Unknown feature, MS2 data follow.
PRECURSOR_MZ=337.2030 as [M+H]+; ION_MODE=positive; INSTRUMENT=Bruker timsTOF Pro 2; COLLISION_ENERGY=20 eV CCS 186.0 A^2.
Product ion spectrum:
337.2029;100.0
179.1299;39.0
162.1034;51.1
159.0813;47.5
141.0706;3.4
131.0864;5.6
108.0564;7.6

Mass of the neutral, [M+H]+ basis: 337.2030 - 1.0073 = 336.1957 Da
25 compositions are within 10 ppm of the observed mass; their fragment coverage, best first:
C17H25FN4O2 -1.3 ppm, 100%
C20H24N4O +2.1 ppm, 100%
C18H29N2O2P -2.8 ppm, 100%
C13H21FN10 +6.7 ppm, 100%
Coverage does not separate C20H24N4O from C13H21FN10; the formula is C20H24N4O (+2.1 ppm, RDBE 11).
Peak-by-peak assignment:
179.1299 C9H15N4+, loss of C11H10O
162.1034 C9H12N3+, loss of C11H13NO
159.0813 C11H11O+, loss of C9H14N4
141.0706 C11H9+, loss of C9H16N4O
131.0864 C10H11+, loss of C10H14N4O
108.0564 C5H6N3+, loss of C15H19NO
Suggested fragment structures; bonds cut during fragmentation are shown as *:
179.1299 *NC1CCN(c2ncccn2)CC1
162.1034 *C1CCN(c2ncccn2)CC1
159.0813 *C(=O)C1CC1c1ccccc1C
131.0864 *C1CC1c1ccccc1C
The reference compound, c1ccc(C2CC2C(=O)NC2CCN(c3ncccn3)CC2)c(C)c1, has the formula C20H24N4O.
